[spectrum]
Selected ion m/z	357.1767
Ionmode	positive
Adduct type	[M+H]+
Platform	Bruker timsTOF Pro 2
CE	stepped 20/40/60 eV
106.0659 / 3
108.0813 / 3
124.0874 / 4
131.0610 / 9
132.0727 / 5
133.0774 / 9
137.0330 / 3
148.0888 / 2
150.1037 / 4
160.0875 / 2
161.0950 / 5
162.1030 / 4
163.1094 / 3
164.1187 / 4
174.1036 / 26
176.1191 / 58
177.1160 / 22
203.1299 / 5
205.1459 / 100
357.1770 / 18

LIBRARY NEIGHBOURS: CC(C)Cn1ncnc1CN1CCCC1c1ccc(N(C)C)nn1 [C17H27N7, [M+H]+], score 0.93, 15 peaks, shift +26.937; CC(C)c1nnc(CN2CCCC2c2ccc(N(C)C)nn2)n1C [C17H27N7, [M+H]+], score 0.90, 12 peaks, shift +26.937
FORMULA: C14H19F3N8
PRECURSOR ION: C14H20F3N8+
FRAGMENTS: 205.1459 C11H17N4+; 203.1299 C11H15N4+; 176.1191 C10H14N3+; 174.1036 C10H12N3+; 162.1030 C9H12N3+; 150.1037 C8H12N3+; 133.0774 C8H9N2+; 131.0610 C8H7N2+
SMILES: CN(C)c1ccc(C2CCCN2Cc2nnnn2CC(F)(F)F)nn1
